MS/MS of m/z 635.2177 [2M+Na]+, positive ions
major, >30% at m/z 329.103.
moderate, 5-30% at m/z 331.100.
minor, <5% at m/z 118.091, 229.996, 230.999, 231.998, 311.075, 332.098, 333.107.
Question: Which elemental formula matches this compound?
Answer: C16H19ClN2O2
Question: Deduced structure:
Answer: CC(C)CC(CO)NC(=O)c1cc(Cl)c2ccccc2n1
Question: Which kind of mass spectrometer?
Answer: Bruker timsTOF Pro 2
Question: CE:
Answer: 60 eV
Question: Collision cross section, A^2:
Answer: 247.3
